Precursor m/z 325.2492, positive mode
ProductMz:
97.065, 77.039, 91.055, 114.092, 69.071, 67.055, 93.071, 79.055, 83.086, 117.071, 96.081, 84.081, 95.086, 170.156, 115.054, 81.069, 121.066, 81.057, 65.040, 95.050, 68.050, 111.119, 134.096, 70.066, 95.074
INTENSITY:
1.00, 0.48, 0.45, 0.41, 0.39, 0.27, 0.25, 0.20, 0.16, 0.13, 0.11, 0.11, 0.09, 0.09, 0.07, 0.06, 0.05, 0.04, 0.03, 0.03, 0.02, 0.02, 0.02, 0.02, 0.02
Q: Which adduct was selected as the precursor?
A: [M+H]+
Q: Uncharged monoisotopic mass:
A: 324.2413
Q: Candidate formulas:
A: C18H32N2O3 (+1.9 ppm), C13H33ClN6O (+4.6 ppm), C12H33N6O2P (+5.1 ppm), C16H29FN6 (-5.7 ppm); 12 CHNOPSFCl formulas within 10 ppm
Q: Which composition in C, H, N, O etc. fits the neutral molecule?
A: C18H32N2O3
Q: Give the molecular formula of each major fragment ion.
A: 114.092 C6H12NO+, 97.065 C6H9O+, 93.071 C7H9+, 91.055 C7H7+, 79.055 C6H7+, 77.039 C6H5+, 69.071 C5H9+, 67.055 C5H7+
Q: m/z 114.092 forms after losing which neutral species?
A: C12H21NO2
Q: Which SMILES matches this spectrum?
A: CC1(C)CCCC(CC(=O)NC(CC(N)=O)C2CCOCC2)C1
Q: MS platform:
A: Bruker timsTOF Pro 2
Q: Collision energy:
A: 60 eV
Q: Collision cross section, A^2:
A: 185.2
